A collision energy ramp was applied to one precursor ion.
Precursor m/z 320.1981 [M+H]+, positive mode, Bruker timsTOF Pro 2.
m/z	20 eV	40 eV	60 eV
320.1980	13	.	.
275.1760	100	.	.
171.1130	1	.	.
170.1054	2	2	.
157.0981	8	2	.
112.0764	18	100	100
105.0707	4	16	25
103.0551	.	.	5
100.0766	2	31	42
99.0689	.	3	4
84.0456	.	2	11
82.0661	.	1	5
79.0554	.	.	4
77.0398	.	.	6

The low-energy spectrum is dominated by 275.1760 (C16H23N2O2+), the high-energy spectrum by 112.0764 (C6H10NO+).
Formula	C17H25N3O3
Smiles	Cc1ccccc1CN(C)C(=O)CN1CCOC(C)C1C(N)=O
Name	(2R,3S)-2-methyl-4-({methyl[(2-methylphenyl)methyl]carbamoyl}methyl)morpholine-3-carboxamide
